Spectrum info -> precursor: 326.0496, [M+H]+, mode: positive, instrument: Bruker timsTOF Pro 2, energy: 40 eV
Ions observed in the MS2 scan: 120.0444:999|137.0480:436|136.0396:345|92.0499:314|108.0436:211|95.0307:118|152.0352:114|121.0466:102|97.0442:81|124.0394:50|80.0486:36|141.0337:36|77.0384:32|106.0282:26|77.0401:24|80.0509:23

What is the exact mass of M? 325.0420
Precursor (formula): C14H13FNO5S+
Major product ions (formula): 136.0396 C7H6NO2+; 120.0444 C7H6NO+; 108.0436 C6H6NO+; 97.0442 C6H6F+; 95.0307 C6H4F+; 92.0499 C6H6N+; 77.0384 C6H5+
Which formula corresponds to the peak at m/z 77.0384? C6H5+
Mass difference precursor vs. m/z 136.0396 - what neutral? C7H7FO3S
Signature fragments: 77.0384 = phenyl
Empirical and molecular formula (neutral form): C14H12FNO5S
Count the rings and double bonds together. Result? 9
Functional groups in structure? carboxylic acid, methoxy, aniline nitrogen, sulfonamide, benzene ring, aryl fluoride
Predicted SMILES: COc1ccc(F)cc1S(=O)(=O)Nc1ccc(C(=O)O)cc1
Name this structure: 4-(5-fluoro-2-methoxybenzenesulfonamido)benzoic acid
